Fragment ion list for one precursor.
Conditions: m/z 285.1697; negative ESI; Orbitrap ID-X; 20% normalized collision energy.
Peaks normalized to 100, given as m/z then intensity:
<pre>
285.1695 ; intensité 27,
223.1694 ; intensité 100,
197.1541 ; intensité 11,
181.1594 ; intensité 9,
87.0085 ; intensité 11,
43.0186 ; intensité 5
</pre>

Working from [M-H]-: M = 285.1697 + 1.0073 = 286.1770 Da.
6 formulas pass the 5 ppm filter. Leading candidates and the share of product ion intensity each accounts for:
C16H27FOS +1.1 ppm, 10%
C8H23FN6O4 +1.7 ppm, 4%
C9H19FN10 -2.9 ppm, 0%
C15H26O5 -3.7 ppm, 100%
C13H25F3O3 +4.9 ppm, 4%
C15H26O5 explains m/z 223.1694 as C14H23O2-, a fragment for which C16H27FOS has no subformula.
C15H26O5 (-3.7 ppm, RDBE 3) gives the best fit to the product ions.
Consistent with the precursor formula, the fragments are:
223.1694 C14H23O2-, loss of CH2O3
197.1541 C12H21O2-, loss of C3H4O3
181.1594 C12H21O-, loss of C3H4O4
87.0085 C3H3O3-, loss of C12H22O2
43.0186 C2H3O-, loss of C13H22O4
What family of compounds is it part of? Lipids and lipid-like molecules > Fatty Acyls > Fatty acids and conjugates
Solution: 2-dec-4-enyl-3-hydroxypentanedioic acid (C15H26O5), SMILES CCCCCC=CCCCC(C(=O)O)C(O)CC(=O)O.
